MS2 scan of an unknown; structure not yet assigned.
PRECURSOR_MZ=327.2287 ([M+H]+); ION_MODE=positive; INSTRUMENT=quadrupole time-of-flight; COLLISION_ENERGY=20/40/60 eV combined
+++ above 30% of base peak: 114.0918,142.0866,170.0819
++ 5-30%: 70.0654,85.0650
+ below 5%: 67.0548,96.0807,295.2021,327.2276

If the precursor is [M+H]+, then M = 327.2287 - 1.0073 = 326.2214 Da.
Tolerance 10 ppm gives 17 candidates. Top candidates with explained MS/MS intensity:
C10H30N8O2S +0.6 ppm, 79%
C17H30N2O4 +2.7 ppm, 100%
C15H32F2N2OS +3.3 ppm, 79%
C15H27FN6O -4.9 ppm, 31%
Formula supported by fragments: C17H30N2O4, +2.7 ppm, RDBE 4.
Top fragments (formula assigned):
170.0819 C8H12NO3+, loss of C9H19NO
142.0866 C7H12NO2+, loss of C10H19NO2
114.0918 C6H12NO+, loss of C11H19NO3
85.0650 C5H9O+, loss of C12H22N2O3
70.0654 C4H8N+, loss of C13H23NO4
Bond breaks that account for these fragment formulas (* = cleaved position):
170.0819 *C(=O)CN1CCCCC(O)C1=O
142.0866 *CN1CCCCC(O)C1=O
Verdict: COC1CCC(CCNC(=O)CN2CCCCC(O)C2=O)CC1 (formula C17H30N2O4).
